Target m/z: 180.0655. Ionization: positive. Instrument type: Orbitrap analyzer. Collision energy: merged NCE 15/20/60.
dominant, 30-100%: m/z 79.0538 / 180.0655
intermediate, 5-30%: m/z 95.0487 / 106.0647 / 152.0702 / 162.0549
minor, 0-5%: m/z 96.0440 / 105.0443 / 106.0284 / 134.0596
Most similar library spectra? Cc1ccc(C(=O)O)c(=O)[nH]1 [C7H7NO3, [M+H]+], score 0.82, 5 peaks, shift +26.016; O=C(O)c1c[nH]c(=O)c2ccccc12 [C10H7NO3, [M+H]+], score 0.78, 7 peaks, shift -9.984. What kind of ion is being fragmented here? [M+H]+. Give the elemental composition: C9H9NO3. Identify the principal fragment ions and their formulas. 162.0549 C9H8NO2+, 152.0702 C8H10NO2+, 106.0647 C7H8N+. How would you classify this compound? Organoheterocyclic compounds / Pyridines and derivatives. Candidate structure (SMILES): O=C(O)c1cc2c([nH]c1=O)CCC2.
